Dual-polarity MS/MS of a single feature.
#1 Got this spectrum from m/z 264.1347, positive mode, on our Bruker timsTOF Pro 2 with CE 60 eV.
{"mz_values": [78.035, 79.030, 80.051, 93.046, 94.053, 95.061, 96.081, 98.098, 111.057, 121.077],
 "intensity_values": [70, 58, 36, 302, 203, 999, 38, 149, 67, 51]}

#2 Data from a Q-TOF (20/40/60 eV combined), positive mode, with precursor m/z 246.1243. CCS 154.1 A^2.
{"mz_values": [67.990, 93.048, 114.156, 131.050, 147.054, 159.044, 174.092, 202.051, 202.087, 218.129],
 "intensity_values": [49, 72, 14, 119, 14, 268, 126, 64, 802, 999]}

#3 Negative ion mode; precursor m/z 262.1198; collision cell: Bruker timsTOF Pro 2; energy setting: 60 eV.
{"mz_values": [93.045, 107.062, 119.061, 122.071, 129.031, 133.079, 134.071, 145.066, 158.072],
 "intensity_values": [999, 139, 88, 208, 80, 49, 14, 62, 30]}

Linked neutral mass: 263.1274 from 264.1347 as [M+H]+, 263.1276 from 246.1243 as [M+H-H2O]+, 263.1271 from 262.1198 as [M-H]-
- Neutral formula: C13H17N3O3
- What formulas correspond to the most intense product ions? from the [M+H]+ precursor, 98.098 C6H12N+; 95.061 C5H7N2+; 94.053 C5H6N2+; 93.046 C5H5N2+; 78.035 C5H4N+
- SMILES: Cc1nccc(C(=O)N2CCCCCC2C(=O)O)n1
